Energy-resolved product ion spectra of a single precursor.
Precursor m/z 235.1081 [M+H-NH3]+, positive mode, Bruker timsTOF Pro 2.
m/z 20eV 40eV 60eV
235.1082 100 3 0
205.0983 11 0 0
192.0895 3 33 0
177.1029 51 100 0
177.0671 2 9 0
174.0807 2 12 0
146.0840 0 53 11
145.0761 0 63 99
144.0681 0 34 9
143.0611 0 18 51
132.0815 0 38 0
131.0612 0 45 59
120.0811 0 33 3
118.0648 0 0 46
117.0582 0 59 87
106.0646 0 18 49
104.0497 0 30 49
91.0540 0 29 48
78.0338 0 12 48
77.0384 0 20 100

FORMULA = C12H17N3O3
SMILES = COc1ncc(NCC2(C)COC2)cc1C(N)=O
